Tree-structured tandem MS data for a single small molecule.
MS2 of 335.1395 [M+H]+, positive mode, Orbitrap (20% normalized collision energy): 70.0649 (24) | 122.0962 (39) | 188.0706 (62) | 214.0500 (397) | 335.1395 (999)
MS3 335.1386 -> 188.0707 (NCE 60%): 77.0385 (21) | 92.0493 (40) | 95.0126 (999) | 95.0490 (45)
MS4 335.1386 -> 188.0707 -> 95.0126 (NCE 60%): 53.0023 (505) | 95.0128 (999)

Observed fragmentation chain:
C20H19N2O3+ -(C9H9NO)-> C11H10NO2+ -(C6H7N)-> C5H3O2+
{"formula": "C20H18N2O3", "smiles": "Cc1cc(C)cc(NC(=O)c2ccc(NC(=O)c3ccco3)cc2)c1"}
